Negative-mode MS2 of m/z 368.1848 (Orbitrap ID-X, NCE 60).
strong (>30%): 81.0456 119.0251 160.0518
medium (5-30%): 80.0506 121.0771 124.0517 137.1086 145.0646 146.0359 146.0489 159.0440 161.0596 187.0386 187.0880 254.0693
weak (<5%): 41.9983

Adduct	[M-H]-
Formula	C18H23N7O2
Precursor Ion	C18H22N7O2-
Smiles	COc1ccc(NC(=O)c2cnn(C(C)(C)C)c2C)cc1-n1nnnc1C
